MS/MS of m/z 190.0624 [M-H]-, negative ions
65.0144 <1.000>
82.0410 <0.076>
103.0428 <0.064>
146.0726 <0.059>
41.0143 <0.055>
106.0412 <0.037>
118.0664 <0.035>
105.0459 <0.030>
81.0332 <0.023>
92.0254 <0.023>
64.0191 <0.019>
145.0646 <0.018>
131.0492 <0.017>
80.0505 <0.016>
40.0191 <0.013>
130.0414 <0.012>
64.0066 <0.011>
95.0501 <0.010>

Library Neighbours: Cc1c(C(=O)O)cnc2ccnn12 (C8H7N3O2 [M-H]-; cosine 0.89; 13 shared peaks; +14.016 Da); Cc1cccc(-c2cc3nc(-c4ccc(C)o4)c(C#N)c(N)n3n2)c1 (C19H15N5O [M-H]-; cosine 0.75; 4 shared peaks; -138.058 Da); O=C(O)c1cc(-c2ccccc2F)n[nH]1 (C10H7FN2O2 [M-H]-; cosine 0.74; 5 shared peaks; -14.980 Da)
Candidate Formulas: C9H9N3O2 (+1.0 ppm), C6H10FN3O3 (-4.9 ppm)
Formula: C9H9N3O2
Fragments: 146.0726 C8H8N3-
Smiles: Cc1nc2ccnn2c(C)c1C(=O)O
Name: 5,7-dimethylpyrazolo[1,5-a]pyrimidine-6-carboxylic acid
Instrument: Orbitrap ID-X
Collision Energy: NCE 60
